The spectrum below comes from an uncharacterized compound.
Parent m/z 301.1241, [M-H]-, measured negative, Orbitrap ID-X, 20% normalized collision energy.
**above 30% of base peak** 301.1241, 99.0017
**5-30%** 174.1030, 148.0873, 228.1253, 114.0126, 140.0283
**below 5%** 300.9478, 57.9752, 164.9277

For [M-H]- the neutral molecule weighs 301.1241 + 1.0073 = 302.1314.
Q: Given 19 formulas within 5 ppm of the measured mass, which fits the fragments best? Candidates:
C14H18N6S 0.0 ppm, 97%
C13H20ClFN4O +1.4 ppm, 85%
C12H20FN4O2P +1.9 ppm, 93%
C11H19FN6OS -3.7 ppm, 97%
Equal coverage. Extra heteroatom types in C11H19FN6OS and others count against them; C14H18N6S stands (0.0 ppm, RDBE 9).
MS2 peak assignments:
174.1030 C10H12N3-, loss of C4H5N3S
148.0873 C8H10N3-, loss of C6H7N3S
140.0283 C5H6N3S-, loss of C9H11N3
114.0126 C3H4N3S-, loss of C11H13N3
99.0017 C3H3N2S-, loss of C11H14N4
Fragment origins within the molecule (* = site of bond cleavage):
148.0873 *Nc1cc(C)nc(C2CC2)n1
114.0126 *N(*)c1nnc(C)s1
99.0017 *c1nnc(C)s1
The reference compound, Cc1cc(NC2CN(c3nnc(C)s3)C2)nc(C2CC2)n1, has the formula C14H18N6S.
